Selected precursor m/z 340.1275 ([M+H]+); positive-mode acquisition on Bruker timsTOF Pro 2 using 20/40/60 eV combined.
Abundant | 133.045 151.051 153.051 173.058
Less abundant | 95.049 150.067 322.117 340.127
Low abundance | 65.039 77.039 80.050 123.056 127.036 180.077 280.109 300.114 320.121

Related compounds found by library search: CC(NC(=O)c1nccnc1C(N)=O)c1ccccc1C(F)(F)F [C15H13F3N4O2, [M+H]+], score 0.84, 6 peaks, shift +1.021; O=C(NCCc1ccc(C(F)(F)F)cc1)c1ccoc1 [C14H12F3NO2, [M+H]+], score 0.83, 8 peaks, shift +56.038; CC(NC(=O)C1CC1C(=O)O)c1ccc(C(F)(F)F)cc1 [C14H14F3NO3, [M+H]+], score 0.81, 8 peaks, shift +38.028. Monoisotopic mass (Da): 339.1195. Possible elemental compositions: C16H16F3N3O2 (+2.2 ppm), C10H18F5N3O4 (-4.5 ppm), C15H18FN3O5 (-8.3 ppm), C16H22NO5P (-9.8 ppm); 64 CHNOPSFCl formulas within 10 ppm. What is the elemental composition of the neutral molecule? C16H16F3N3O2. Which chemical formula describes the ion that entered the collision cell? C16H17F3N3O2+. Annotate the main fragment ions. 322.117 C16H15F3N3O+; 300.114 C16H15FN3O2+; 173.058 C9H8F3+; 153.051 C9H7F2+; 151.051 C7H7N2O2+; 150.067 C7H8N3O+; 133.045 C9H6F+; 77.039 C6H5+. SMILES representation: Cc1n[nH]c(=O)c(C(=O)NCCc2ccc(C(F)(F)F)cc2)c1C. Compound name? 5,6-dimethyl-3-oxo-N-{2-[4-(trifluoromethyl)phenyl]ethyl}-2,3-dihydropyridazine-4-carboxamide.
